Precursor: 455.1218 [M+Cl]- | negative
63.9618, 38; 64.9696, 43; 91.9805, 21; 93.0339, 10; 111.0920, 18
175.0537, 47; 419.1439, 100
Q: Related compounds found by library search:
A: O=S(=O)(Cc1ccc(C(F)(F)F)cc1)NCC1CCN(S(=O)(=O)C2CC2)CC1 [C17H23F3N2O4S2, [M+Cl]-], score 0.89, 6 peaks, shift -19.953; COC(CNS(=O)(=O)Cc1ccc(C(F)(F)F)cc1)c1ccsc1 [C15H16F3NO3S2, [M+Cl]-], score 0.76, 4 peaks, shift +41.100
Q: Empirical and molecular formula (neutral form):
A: C21H25FN2O4S
Q: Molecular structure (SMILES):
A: O=C(COc1ccccc1)N1CCC(CNS(=O)(=O)Cc2cccc(F)c2)CC1
Q: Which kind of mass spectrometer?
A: Orbitrap ID-X
Q: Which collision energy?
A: stepped or merged NCE 15/20/60
